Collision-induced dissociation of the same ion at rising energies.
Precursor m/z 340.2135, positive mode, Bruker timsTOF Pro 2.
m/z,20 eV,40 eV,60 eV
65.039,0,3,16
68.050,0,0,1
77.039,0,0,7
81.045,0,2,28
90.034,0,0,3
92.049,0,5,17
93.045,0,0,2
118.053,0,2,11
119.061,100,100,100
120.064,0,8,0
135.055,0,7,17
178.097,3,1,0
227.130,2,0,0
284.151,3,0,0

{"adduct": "[M+H]+", "formula": "C19H25N5O", "smiles": "C#CCn1cc(CN(C)C(=O)c2cc(C3CC3)n(C(C)(C)C)n2)cn1"}
